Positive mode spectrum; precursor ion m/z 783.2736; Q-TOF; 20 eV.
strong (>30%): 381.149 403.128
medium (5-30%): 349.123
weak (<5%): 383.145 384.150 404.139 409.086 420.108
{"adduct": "[2M+Na]+", "formula": "C18H24N2O5S"}
